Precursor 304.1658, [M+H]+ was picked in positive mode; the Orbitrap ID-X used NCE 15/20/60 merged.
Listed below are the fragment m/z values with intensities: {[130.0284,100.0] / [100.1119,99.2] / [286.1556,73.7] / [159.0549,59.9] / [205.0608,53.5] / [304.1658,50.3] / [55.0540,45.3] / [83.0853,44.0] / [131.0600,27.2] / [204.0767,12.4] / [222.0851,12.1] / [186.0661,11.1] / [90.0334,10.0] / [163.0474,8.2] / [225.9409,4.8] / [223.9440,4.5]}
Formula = C16H21N3O3
Smiles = CCC(C)C(CO)NC(=O)c1nn(C)c(=O)c2ccccc12
